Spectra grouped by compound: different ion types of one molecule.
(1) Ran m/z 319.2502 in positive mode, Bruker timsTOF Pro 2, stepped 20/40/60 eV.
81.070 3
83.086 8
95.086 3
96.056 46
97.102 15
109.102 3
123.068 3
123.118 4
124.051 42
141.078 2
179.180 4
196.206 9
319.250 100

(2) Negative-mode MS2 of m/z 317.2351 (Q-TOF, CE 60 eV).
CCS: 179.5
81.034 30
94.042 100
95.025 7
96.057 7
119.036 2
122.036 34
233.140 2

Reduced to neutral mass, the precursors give 318.2429 from 319.2502 as [M+H]+, 318.2424 from 317.2351 as [M-H]-.
1. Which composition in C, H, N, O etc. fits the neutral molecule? C18H30N4O
2. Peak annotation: from the [M+H]+ precursor, 196.206 C13H26N+, 124.051 C5H6N3O+, 97.102 C7H13+, 96.056 C4H6N3+, 83.086 C6H11+
3. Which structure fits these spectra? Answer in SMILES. O=C(CCc1nnc[nH]1)NCC1(C2CCCCC2)CCCCC1
